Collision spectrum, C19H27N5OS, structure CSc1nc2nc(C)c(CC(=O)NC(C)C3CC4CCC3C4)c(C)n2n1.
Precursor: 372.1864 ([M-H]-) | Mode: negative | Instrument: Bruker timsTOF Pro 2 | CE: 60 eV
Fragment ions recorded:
msms <- data.frame(mz = c(119.0619, 159.0676, 160.0756, 191.0399, 192.0474, 207.0708),
  intensity = c(6, 22, 100, 7, 45, 6),
  ion = c(NA, "C8H7N4-", NA, "C8H7N4S-", NA, "C9H11N4S-"))
CCS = 191.6
